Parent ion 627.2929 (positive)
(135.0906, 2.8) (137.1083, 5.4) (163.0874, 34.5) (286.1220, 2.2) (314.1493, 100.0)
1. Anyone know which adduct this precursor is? [2M+H]+
2. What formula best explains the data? C17H19N3O3
3. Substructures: carboxylic acid; amide; benzene ring; pyrazole
4. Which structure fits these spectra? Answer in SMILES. CCn1cc(C(=O)Nc2ccc(CC(=O)O)cc2)c(C2CC2)n1
5. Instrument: Bruker timsTOF Pro 2
6. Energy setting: stepped 20/40/60 eV
